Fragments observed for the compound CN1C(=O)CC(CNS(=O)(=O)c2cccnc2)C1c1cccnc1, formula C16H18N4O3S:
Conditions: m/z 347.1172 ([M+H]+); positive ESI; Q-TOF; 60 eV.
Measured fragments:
78.034 71 C5H4N+
80.050 12 C5H6N+
91.055 14
103.055 5 C8H7+
106.066 4 C7H8N+
116.048 4 C8H6N+
117.058 26 C8H7N+
118.066 100 C8H8N+
120.081 11 C8H10N+
130.066 33 C9H8N+
132.069 6 C8H8N2+
132.082 6 C9H10N+
146.061 18 C9H8NO+
147.092 13 C9H11N2+
175.087 13 C10H11N2O+
177.103 4 C10H13N2O+
Ion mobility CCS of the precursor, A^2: 182.7
